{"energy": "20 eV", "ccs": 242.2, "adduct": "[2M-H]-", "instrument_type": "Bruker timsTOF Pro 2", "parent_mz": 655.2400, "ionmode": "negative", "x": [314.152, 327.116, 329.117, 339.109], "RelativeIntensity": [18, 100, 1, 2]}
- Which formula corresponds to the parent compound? C15H18F2N2O4
